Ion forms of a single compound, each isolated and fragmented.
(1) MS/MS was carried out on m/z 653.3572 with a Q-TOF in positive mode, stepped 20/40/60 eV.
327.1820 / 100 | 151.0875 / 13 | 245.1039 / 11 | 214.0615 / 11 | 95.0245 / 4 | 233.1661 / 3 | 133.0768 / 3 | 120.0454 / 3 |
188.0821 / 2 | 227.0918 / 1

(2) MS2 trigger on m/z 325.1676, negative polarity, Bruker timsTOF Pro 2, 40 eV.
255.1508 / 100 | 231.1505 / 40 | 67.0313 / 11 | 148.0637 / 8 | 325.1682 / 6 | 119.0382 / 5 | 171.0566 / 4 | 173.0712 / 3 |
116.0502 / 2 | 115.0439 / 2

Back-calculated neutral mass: 326.1750 from 653.3572 as [2M+H]+, 326.1749 from 325.1676 as [M-H]-.
1. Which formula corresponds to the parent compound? C18H22N4O2
2. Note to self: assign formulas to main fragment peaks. from the [2M+H]+ precursor, 327.1820 C18H23N4O2+; 245.1039 C12H13N4O2+; 214.0615 C11H8N3O2+; 151.0875 C8H11N2O+; 95.0245 C4H3N2O+
3. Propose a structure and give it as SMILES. CN(C(=O)c1ccc(NC(=O)c2cc[nH]n2)cc1)C1CCCCC1
